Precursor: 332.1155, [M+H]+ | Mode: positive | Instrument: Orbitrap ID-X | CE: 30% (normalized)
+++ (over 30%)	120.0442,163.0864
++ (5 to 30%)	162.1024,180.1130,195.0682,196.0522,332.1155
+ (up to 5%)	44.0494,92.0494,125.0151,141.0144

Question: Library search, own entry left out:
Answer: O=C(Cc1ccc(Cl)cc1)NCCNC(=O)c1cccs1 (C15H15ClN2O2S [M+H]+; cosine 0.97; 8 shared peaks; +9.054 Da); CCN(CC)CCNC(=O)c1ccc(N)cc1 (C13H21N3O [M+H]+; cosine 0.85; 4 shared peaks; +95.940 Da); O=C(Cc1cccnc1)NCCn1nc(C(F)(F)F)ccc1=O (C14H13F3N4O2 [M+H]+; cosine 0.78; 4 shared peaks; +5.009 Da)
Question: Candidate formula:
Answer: C17H18ClN3O2
Question: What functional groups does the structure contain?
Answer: amide; benzene ring; pyridine; aryl chloride
Question: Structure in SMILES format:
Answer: Cc1ccc(C(=O)NCCNC(=O)Cc2ccc(Cl)cc2)cn1
